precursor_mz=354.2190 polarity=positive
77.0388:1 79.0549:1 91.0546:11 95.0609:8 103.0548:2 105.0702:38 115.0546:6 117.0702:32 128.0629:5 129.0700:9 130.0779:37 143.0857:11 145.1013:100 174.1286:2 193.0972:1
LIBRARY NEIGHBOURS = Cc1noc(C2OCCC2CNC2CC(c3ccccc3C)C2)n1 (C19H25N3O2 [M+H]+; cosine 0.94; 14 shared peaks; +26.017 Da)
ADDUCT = [M+H]+
NEUTRAL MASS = 353.2103
FORMULA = C21H27N3O2
FRAGMENTS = 145.1013 C11H13+; 130.0779 C10H10+; 105.0702 C8H9+
DIAGNOSTIC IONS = 91.0546 = benzyl/tropylium
SMILES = Cc1ccccc1C1CC(NCC2CCOC2c2nc(C3CC3)no2)C1
INSTRUMENT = Bruker timsTOF Pro 2
COLLISION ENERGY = 40 eV
CCS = 186.1
